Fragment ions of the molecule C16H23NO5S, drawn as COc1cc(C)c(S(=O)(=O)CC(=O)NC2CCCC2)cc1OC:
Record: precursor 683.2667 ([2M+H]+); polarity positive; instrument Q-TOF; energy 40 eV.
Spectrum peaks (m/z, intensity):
m/e, RA, Ion
152.0839, 999, C9H12O2+
342.1373, 633, C16H24NO5S+
165.0929, 297, 
278.1766, 252, 
274.0750, 125, C11H16NO5S+
86.0967, 104, C5H12N+
210.1148, 38, 
210.1101, 28, 
190.0508, 24, 
CCS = 258.3
